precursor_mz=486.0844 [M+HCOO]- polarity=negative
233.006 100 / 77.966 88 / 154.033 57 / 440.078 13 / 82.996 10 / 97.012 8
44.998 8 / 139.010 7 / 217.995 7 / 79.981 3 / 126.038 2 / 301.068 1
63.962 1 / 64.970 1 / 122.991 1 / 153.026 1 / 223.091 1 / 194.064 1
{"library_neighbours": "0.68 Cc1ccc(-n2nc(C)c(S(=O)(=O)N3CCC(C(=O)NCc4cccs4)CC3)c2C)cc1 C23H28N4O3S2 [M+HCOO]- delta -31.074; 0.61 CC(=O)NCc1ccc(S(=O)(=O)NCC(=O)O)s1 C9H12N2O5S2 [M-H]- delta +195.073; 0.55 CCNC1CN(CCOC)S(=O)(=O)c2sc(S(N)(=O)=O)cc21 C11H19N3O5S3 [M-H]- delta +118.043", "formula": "C18H23N3O4S3", "neutral_losses": "CH2O2 (formic acid from the adduct) to 440.078", "name": "1-{[4-(DIMETHYLCARBAMOYL)THIOPHEN-2-YL]SULFONYL}-N-[(THIOPHEN-2-YL)METHYL]PIPERIDINE-4-CARBOXAMIDE", "smiles": "CN(C)C(=O)c1csc(S(=O)(=O)N2CCC(C(=O)NCc3cccs3)CC2)c1", "instrument": "Orbitrap ID-X, MSn scans merged into one pseudo-MS2", "collision_energy": "NCE 15/20/40/60 merged"}
